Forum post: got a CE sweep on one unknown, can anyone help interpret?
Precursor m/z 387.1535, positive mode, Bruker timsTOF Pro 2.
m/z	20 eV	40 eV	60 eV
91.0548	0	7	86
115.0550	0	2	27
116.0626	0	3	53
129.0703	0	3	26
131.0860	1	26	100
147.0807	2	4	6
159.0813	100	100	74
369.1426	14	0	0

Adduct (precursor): [M+H]+. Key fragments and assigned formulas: 369.1426 C18H20F3N2O3+, 131.0860 C10H11+, 129.0703 C10H9+, 91.0548 C7H7+. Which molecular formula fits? C18H21F3N2O4. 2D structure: Cc1cccc(CC(CNC(=O)C2CC(=O)N(CC(F)(F)F)C2)C(=O)O)c1.
